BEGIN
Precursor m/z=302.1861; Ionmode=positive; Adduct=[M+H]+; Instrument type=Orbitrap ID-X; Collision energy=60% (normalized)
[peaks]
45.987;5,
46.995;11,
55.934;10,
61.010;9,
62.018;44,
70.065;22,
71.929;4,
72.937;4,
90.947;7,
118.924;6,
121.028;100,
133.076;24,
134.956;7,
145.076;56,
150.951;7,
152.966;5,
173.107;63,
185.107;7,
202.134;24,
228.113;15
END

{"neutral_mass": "301.1790", "fragments": "202.134 C12H16N3+, 173.107 C11H13N2+, 145.076 C9H9N2+, 133.076 C8H9N2+, 70.065 C4H8N+", "neutral_losses": "C5H8O2 (C5H8O2 (Boc group as isobutene + CO2)) to 202.134", "formula": "C17H23N3O2", "smiles": "CC(C)(C)OC(=O)N1CCCC(c2nc3ccccc3[nH]2)C1"}
